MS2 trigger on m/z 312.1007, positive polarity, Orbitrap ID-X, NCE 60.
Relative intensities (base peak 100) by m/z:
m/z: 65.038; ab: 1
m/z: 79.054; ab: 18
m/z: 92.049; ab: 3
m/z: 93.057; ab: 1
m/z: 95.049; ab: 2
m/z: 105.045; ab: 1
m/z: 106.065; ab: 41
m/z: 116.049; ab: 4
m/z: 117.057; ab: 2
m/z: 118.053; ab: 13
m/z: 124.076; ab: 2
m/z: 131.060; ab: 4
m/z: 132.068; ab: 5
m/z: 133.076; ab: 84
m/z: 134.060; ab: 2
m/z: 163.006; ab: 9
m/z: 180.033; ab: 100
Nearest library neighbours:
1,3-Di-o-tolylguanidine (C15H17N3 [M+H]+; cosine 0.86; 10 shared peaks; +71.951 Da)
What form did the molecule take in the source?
[M+H]+
Empirical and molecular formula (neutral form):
C16H14ClN5
Any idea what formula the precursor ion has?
C16H15ClN5+
SMILES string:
Clc1ccc2ncnc(N3C4CCC3c3cn[nH]c3C4)c2c1
